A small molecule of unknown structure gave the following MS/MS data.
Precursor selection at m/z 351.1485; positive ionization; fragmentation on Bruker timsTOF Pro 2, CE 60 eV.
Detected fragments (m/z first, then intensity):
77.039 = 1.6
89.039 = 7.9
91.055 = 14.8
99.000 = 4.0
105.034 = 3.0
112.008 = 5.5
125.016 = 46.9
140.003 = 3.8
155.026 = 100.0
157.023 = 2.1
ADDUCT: [M+H]+
NEUTRAL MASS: 350.1397
PRECURSOR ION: C18H24ClN2O3+
FRAGMENTS: 155.026 C8H8ClO+; 125.016 C7H6Cl+; 91.055 C7H7+
DIAGNOSTIC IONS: 125.016 = chlorobenzyl, 91.055 = benzyl/tropylium
FORMULA: C18H23ClN2O3
RDBE: 8
GROUPS: amide, methoxy, tertiary amine, benzene ring, pyrrolidine, aryl chloride
SMILES: COc1ccc(Cl)c(CN2C(C(=O)NC3CC3)CC3OCCC32)c1
